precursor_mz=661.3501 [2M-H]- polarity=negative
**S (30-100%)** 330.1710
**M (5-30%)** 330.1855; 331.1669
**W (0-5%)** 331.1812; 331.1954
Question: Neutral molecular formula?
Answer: C19H25NO4
Question: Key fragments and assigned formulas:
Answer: 330.1710 C19H24NO4-
Question: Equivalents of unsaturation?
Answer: 8
Question: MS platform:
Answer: Bruker timsTOF Pro 2
Question: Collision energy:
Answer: 60 eV
Question: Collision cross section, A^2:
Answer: 270.2
